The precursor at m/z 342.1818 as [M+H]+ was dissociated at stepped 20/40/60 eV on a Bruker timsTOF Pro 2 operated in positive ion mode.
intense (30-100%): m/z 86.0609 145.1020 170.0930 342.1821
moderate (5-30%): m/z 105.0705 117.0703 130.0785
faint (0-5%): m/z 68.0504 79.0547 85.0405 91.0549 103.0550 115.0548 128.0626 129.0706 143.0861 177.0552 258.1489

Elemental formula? C19H23N3O3. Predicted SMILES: Cc1noc(C2CC(O)CN2C(=O)Cc2ccc3c(c2)CCCC3)n1.
